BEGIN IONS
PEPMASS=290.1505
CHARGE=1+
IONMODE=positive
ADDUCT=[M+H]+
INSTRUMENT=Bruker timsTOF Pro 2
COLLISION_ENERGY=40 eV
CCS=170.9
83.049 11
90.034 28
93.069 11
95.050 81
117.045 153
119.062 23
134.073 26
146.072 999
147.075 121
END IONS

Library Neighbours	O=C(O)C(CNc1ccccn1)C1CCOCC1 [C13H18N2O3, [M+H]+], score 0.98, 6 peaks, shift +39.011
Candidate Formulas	C15H19N3O3 (+2.0 ppm), C14H24ClNO3 (-4.3 ppm), C11H23F3NO2P (+4.7 ppm), C10H20ClN7O (+5.0 ppm); 19 CHNOPSFCl formulas within 10 ppm
Formula	C15H19N3O3
Fragments	146.072 C8H8N3+, 117.045 C7H5N2+, 95.050 C6H7O+
Smiles	Cc1nc(NCC(C(=O)O)C2CCOCC2)ccc1C#N
